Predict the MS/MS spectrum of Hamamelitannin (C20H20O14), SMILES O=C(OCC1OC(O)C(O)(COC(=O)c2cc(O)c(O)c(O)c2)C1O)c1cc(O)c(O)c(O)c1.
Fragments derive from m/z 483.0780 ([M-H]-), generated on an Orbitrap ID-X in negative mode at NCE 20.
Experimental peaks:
strong (>30%): 169.0135 241.0347 483.0782
medium (5-30%): 313.0560
weak (<5%): 331.0664
